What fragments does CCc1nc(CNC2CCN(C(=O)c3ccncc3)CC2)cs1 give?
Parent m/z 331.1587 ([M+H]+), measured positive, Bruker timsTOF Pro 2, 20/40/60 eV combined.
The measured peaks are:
70.995:276 78.034:62 106.029:134 126.038:999 128.034:42 155.065:24 189.103:46 313.148:60 331.159:676
CCS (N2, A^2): 175.7
